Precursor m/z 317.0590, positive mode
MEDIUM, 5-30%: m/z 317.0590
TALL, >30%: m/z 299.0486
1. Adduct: [M+H]+
2. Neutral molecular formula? C15H12N2O4S
3. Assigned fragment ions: 299.0486 C15H11N2O3S+
4. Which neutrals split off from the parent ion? H2O (water) to 299.0486
5. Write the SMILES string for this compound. CN(C1=NS(=O)(=O)c2ccccc21)c1ccccc1C(=O)O
6. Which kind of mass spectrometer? Orbitrap ID-X
7. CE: NCE 20%
